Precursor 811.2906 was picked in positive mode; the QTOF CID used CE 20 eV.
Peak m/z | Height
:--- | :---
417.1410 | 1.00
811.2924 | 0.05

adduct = [2M+Na]+
formula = C20H21F3N2O3
